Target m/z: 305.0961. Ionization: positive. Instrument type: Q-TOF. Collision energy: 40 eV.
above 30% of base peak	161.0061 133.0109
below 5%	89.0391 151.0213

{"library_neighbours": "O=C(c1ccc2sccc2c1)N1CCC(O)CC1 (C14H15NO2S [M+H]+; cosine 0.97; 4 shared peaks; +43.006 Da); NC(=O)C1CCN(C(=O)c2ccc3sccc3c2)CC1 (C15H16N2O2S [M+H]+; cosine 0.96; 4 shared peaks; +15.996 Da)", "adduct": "[M+H]+", "formula": "C15H16N2O3S", "precursor_ion": "C15H17N2O3S+", "fragments": "161.0061 C9H5OS+, 133.0109 C8H5S+", "groups": "amide; alcohol; benzene ring; piperidine; thiophene", "name": "1-(1-benzothiophene-7-carbonyl)-3-hydroxypiperidine-3-carboxamide", "smiles": "NC(=O)C1(O)CCCN(C(=O)c2cccc3ccsc23)C1"}
